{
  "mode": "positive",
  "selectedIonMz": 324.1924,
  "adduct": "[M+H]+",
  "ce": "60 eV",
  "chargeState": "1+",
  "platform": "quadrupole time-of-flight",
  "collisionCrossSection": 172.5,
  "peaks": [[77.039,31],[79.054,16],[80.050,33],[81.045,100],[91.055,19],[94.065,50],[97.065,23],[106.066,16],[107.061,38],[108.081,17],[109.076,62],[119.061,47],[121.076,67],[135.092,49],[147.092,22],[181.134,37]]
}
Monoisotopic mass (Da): 323.1845. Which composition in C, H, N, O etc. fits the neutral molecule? C16H25N3O4. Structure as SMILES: CCn1nccc1C1OCCCC1CNC(=O)C1(CO)COC1.
